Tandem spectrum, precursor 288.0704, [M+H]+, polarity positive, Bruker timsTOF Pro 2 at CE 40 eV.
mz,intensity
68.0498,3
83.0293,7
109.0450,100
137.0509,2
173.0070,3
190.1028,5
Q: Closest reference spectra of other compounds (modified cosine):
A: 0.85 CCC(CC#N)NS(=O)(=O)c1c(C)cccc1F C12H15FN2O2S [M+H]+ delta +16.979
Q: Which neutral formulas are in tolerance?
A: C12H14FNO4S (+1.3 ppm), C14H16Cl2FN (-4.4 ppm), C10H11F2N5OS (-7.4 ppm), C11H17Cl2F2NO (-8.4 ppm), C10H13F4NO2S (+9.8 ppm); 37 CHNOPSFCl formulas within 10 ppm
Q: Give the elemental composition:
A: C12H14FNO4S
Q: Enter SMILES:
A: Cc1cc(F)ccc1S(=O)(=O)N1CCC(C(=O)O)C1
Q: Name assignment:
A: 1-(4-fluoro-2-methylbenzenesulfonyl)pyrrolidine-3-carboxylic acid
